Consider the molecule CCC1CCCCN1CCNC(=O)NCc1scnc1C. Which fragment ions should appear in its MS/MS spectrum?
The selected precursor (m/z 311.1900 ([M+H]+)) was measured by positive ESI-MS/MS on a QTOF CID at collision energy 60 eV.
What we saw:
85.0118 24
87.0564 17 C3H7N2O+
99.0562 2 C4H7N2O+
112.0223 100 C5H6NS+
140.1445 3 C9H18N+
